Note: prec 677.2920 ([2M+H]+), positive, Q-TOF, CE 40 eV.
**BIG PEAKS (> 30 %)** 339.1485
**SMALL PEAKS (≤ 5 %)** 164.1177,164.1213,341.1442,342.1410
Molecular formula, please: C15H22N4O3S
Major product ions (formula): 339.1485 C15H23N4O3S+
Notes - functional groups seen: sulfonamide, furan
Compound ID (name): 2,5-dimethyl-N-[2-(propan-2-yl)-5H,6H,7H,8H-[1,2,4]triazolo[1,5-a]pyridin-8-yl]furan-3-sulfonamide
Please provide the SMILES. Cc1cc(S(=O)(=O)NC2CCCn3nc(C(C)C)nc32)c(C)o1
